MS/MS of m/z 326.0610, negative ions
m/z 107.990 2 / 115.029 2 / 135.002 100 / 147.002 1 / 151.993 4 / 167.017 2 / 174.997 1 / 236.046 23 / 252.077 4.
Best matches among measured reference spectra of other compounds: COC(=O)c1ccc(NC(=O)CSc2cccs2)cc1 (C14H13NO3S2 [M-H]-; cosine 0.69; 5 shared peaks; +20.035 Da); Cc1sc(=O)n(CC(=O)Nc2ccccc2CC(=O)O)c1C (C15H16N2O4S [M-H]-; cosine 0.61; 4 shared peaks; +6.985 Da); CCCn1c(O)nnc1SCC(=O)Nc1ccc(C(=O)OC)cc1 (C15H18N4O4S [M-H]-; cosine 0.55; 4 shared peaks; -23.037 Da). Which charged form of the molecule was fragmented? [M-H]-. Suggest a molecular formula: C16H13N3O3S. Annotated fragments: 135.002 C6H3N2S-. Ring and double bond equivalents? 12. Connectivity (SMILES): COc1ccc(C(=O)NC(=O)CSc2cc(C#N)ccn2)cc1. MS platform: Bruker timsTOF Pro 2. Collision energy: 40 eV. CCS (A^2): 191.4.
